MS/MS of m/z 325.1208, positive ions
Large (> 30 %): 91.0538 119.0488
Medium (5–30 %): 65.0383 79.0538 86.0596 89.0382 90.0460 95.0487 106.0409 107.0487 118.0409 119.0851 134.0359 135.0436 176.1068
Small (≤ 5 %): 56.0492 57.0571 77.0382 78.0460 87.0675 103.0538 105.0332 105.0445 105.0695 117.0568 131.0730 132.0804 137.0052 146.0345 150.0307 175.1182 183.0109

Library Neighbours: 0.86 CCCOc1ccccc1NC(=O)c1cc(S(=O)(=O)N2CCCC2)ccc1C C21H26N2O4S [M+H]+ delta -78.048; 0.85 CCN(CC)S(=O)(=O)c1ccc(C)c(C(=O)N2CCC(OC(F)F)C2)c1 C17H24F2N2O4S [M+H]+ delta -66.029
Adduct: [M+H]+
Neutral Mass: 324.1144
Candidate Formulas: C17H21ClO4 (+2.1 ppm), C15H20N2O4S (-2.6 ppm), C21H15F3 (+2.9 ppm); 31 CHNOPSFCl formulas within 5 ppm
Formula: C15H20N2O4S
Fragments: 119.0488 C8H7O+, 118.0409 C8H6O+, 91.0538 C7H7+
Smiles: Cc1ccc(S(=O)(=O)N2CCOCC2)cc1C(=O)NC1CC1
Instrument: Orbitrap ID-X
Collision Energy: NCE 60%
